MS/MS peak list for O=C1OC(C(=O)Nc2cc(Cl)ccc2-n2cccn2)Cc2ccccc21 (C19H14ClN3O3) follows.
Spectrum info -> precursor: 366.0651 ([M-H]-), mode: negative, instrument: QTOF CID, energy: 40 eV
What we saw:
Intense [>30%]	165.023,192.033
Moderate [5-30%]	129.046,267.069,304.066,277.054
Faint [<5%]	67.031,151.006,322.074,101.040,218.013,216.034
